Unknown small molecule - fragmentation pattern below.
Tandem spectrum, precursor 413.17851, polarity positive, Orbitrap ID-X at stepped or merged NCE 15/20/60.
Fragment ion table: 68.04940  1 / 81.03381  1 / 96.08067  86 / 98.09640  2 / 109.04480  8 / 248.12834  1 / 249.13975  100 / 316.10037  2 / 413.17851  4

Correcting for [M+H]+, the parent compound comes out at 413.17851 - 1.0073 = 412.1712 Da.
Taking C22H22F2N4O2 from the 70 candidates at 5 ppm (+0.4 ppm error, RDBE 13).
Product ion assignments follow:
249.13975 C14H18FN2O+, loss of C8H5FN2O
109.04480 C7H6F+, loss of C15H17FN4O2; fluorobenzyl
96.08067 C6H10N+, loss of C16H13F2N3O2
Product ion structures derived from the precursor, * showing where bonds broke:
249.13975 *C1CCCCN1CC(=O)NCc1ccc(F)cc1
109.04480 *Cc1ccc(F)cc1
96.08067 *CN1CCCCC1*
The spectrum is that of 2-{2-[3-(4-FLUOROPHENYL)-1,2,4-OXADIAZOL-5-YL]PIPERIDIN-1-YL}-N-[(4-FLUOROPHENYL)METHYL]ACETAMIDE, C22H22F2N4O2, SMILES n1oc(C2CCCCN2CC(=O)NCc2ccc(F)cc2)nc1-c1ccc(F)cc1.
